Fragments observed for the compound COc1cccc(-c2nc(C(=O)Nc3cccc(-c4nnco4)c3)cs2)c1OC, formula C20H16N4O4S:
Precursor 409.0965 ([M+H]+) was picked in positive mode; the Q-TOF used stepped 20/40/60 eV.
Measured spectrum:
{"Mz": [248.0378,409.0975,205.0196,165.0013,167.0153,220.0429,250.0354,233.0138,123.0448,121.0657,151.9935,176.0709],
 "int": [100,29,27,14,10,7,6,6,4,4,4,3],
 "annotation": ["C12H10NO3S+","C20H17N4O4S+","","","","C11H10NO2S+","","","C7H7O2+","C8H9O+","",""]}
